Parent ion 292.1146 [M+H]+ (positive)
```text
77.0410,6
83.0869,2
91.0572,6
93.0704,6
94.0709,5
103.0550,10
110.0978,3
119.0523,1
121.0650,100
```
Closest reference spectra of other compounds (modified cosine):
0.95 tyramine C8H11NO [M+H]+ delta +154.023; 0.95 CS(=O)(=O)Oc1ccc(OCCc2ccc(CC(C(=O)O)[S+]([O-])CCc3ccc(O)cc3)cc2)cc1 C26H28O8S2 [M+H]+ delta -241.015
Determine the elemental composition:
C13H16F3NO3
Determine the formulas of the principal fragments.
121.0650 C8H9O+, 93.0704 C7H9+, 91.0572 C4H8FO+
Proposed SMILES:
CC(OCC(F)(F)F)C(=O)NC1CCCc2occc21
Which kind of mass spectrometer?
Bruker timsTOF Pro 2
CE:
40 eV
CCS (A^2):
155.4
